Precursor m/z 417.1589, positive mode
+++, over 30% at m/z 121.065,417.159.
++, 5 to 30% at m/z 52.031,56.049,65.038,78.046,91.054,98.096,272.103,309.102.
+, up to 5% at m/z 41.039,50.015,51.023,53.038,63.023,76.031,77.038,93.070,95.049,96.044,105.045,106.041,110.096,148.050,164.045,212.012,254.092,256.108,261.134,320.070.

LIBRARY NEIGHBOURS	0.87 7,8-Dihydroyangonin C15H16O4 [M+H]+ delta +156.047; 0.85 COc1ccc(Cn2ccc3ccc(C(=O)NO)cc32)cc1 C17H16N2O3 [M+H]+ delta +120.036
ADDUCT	[M+H]+
FORMULA	C20H24N4O4S
FRAGMENTS	309.102 C13H17N4O3S+, 121.065 C8H9O+, 98.096 C6H12N+, 91.054 C7H7+, 78.046 C6H6+, 65.038 C5H5+, 56.049 C3H6N+, 52.031 C4H4+
SMILES	COc1cccc(Cn2nc3ccc(S(=O)(=O)N4CCC(C)CC4)cn3c2=O)c1
INSTRUMENT	Orbitrap ID-X, MSn scans merged into one pseudo-MS2
COLLISION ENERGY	NCE 20/30/40/60 merged
